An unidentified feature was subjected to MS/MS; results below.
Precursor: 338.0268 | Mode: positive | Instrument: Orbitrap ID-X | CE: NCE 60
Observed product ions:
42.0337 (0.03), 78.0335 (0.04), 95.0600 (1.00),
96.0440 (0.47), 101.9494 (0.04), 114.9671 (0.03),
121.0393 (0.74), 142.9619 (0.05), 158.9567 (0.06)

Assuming [M+H]+, subtracting the adduct gives 338.0268 - 1.0073 = 337.0195 Da for the neutral.
The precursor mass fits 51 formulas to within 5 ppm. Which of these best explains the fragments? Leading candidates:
C11H11ClF2N3O3P +0.2 ppm, 97%
C12H11Cl2F2N3O2 -0.3 ppm, 95%
C13H11N3O4S2 +1.3 ppm, 99%
C10H12FN3O5S2 -2.1 ppm, 99%
C8H12ClN7O2S2 +3.8 ppm, 99%
Rather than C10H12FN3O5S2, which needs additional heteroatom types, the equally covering C13H11N3O4S2 is selected (+1.3 ppm, RDBE 10).
Peak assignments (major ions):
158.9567 C5H3O2S2+, loss of C8H9N3O2
142.9619 C5H3OS2+, loss of C8H9N3O3
121.0393 C6H5N2O+, loss of C7H7NO3S2
95.0600 C5H7N2+, loss of C8H5NO4S2
78.0335 C5H4N+, loss of C8H8N2O4S2
Each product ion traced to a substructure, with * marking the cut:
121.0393 *C(=O)Nc1ccccn1
95.0600 *Nc1ccccn1
78.0335 *c1ccccn1
The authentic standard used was tenoxicam, C13H11N3O4S2, SMILES N1(C)C(C(=O)Nc2ccccn2)=C(O)c2sccc2S1(=O)=O.
